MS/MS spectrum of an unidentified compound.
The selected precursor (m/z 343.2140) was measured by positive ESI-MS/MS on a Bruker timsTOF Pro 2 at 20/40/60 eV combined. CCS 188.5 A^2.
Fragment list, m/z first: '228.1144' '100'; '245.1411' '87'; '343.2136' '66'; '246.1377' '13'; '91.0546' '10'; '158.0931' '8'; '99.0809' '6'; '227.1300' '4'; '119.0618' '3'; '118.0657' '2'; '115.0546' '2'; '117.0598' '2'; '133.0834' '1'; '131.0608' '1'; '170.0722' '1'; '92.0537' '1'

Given [M+H]+, one obtains M = 343.2140 - 1.0073 = 342.2067 Da.
Candidates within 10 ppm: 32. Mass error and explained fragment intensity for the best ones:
C10H28FN8O2P +3.0 ppm, 94%
C19H26N4O2 +3.4 ppm, 99%
C12H23FN10O +7.9 ppm, 94%
Given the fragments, C19H26N4O2 is the most plausible formula (+3.4 ppm; RDBE 9).
MS2 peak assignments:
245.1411 C13H17N4O+, loss of C6H10O
228.1144 C13H14N3O+, loss of C6H13NO
227.1300 C13H15N4+, loss of C6H12O2
99.0809 C6H11O+, loss of C13H16N4O
91.0546 C7H7+, loss of C12H20N4O2; benzyl/tropylium
Rough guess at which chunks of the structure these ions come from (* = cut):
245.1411 *NC(=O)c1nc(C)n(-c2ccccc2C(C)C)n1
228.1144 *C(=O)c1nc(C)n(-c2ccccc2C(C)C)n1
99.0809 *C1(C)CCCOC1
Identification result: 5-methyl-N-(3-methyloxan-3-yl)-1-[2-(propan-2-yl)phenyl]-1H-1,2,4-triazole-3-carboxamide (C19H26N4O2) with SMILES Cc1nc(C(=O)NC2(C)CCCOC2)nn1-c1ccccc1C(C)C.
